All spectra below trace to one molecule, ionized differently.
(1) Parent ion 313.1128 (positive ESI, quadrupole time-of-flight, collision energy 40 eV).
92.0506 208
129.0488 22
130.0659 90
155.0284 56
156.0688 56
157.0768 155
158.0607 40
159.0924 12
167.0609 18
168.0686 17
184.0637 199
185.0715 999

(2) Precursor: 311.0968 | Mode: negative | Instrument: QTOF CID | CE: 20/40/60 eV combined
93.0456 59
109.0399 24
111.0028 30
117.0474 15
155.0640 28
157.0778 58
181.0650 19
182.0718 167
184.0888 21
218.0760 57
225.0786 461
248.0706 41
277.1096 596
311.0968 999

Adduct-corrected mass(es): 312.1055 from 313.1128 as [M+H]+, 312.1041 from 311.0968 as [M-H]-.
{"formula": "C16H16N4OS", "fragments": "from the [M+H]+ precursor, 185.0715 C11H9N2O+, 184.0637 C11H8N2O+, 157.0768 C10H9N2+, 155.0284 C6H7N2OS+, 92.0506 C6H6N+", "smiles": "CCc1cnc(NC(=O)c2cccn2Cc2ccncc2)s1"}
